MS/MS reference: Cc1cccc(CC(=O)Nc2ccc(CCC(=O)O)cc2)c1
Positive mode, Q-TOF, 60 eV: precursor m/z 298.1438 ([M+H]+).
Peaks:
 mass/charge    Rel. Int.          ion
--------------------------------------
     77.0389          307        C6H5+
     79.0545          217        C6H7+
     91.0544           30        C7H7+
    103.0550          124        C8H7+
    105.0707          642        C8H9+
    106.0659          999       C7H8N+
CCS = 175.4
